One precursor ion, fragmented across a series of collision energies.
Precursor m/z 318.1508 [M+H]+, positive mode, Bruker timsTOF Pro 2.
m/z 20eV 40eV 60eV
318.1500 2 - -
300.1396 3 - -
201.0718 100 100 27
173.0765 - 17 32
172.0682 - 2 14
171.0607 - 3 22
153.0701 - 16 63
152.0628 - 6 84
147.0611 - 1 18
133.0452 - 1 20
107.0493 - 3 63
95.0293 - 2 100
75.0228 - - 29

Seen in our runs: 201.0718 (C13H10FO+) tops the low-energy scan, 95.0293 (C6H4F+) tops the high-energy scan.
Q: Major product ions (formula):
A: 201.0718 C13H10FO+, 173.0765 C12H10F+, 172.0682 C12H9F+, 171.0607 C12H8F+, 153.0701 C12H9+, 107.0493 C7H7O+, 95.0293 C6H4F+, 75.0228 C6H3+
Q: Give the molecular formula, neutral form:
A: C18H20FNO3
Q: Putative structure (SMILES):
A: CC(O)CCC(=O)NCc1ccc(Oc2ccc(F)cc2)cc1
